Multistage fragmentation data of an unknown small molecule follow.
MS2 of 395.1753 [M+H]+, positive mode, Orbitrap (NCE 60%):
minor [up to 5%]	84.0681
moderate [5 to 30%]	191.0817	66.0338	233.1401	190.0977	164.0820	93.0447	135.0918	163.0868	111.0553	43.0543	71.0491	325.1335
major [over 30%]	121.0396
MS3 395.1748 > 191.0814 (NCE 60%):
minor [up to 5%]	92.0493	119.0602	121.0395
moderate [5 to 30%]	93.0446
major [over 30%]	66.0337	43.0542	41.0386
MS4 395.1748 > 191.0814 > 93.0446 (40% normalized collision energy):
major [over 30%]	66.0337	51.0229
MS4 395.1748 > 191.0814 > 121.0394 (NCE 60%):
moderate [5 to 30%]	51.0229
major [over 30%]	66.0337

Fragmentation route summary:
C18H27N4O4S+ -(C8H16N2O2S)-> C10H11N2O2+ -(C5H6O2)-> C5H5N2+
C18H27N4O4S+ -(C8H16N2O2S)-> C10H11N2O2+ -(C4H6O)-> C6H5N2O+
Question: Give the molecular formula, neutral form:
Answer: C18H26N4O4S
Question: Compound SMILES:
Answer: CC(C)C(=O)Nc1cc(C(=O)N2CCN(C3CCS(=O)(=O)C3)CC2)ccn1
